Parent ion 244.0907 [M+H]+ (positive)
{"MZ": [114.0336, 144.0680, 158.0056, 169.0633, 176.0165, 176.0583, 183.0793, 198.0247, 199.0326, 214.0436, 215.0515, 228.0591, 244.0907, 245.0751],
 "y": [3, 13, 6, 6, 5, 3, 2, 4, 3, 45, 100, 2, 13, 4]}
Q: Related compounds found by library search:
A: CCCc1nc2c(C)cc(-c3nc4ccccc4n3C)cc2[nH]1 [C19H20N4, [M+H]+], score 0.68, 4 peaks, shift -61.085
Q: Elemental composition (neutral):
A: C13H13N3S
Q: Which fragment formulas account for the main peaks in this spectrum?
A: 215.0515 C11H9N3S+, 214.0436 C11H8N3S+, 198.0247 C11H6N2S+
Q: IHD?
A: 9
Q: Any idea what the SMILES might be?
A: CCCc1nc2c(N)nc3ccccc3c2s1
Q: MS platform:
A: Orbitrap ID-X
Q: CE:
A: NCE 60
